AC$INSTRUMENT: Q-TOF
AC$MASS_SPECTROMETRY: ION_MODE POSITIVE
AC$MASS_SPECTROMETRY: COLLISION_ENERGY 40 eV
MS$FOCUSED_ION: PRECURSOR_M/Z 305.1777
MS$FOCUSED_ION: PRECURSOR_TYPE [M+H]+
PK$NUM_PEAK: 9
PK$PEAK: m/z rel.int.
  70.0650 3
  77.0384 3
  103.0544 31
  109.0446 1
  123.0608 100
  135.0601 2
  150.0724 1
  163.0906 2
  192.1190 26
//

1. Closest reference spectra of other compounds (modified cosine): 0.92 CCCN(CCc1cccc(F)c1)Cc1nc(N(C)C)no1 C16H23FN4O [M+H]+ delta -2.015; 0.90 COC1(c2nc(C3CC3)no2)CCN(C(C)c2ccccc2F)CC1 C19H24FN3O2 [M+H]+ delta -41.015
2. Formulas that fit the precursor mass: C18H25ClN2 (-0.7 ppm), C16H21FN4O (+1.6 ppm), C11H21F5N4 (+5.9 ppm); 18 CHNOPSFCl formulas within 10 ppm
3. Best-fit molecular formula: C16H21FN4O
4. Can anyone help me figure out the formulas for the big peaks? 192.1190 C12H15FN+; 123.0608 C8H8F+; 103.0544 C8H7+
5. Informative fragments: 77.0384 = phenyl
6. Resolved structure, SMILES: CN(C)c1noc(CN(CCc2cccc(F)c2)C2CC2)n1
7. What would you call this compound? 5-({cyclopropyl[2-(3-fluorophenyl)ethyl]amino}methyl)-N,N-dimethyl-1,2,4-oxadiazol-3-amine
